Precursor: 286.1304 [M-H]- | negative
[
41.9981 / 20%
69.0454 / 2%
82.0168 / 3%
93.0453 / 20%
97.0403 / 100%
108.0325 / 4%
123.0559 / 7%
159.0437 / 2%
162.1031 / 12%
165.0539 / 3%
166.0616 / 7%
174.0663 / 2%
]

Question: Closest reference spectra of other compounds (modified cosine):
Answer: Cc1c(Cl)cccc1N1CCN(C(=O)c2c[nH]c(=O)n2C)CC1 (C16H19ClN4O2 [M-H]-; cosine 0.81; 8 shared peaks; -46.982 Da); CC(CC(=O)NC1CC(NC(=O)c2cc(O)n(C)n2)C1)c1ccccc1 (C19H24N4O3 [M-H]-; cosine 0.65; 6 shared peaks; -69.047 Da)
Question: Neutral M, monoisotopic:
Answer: 287.1382
Question: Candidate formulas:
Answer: C9H18ClN9 (+1.1 ppm), C14H17N5O2 (-1.9 ppm), C13H21NO6 (+2.7 ppm); 8 CHNOPSFCl formulas within 5 ppm
Question: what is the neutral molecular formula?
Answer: C14H17N5O2
Question: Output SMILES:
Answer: Cn1c(C(=O)N2CCN(c3ccncc3)CC2)c[nH]c1=O
Question: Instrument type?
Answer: Orbitrap ID-X
Question: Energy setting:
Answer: NCE 45%
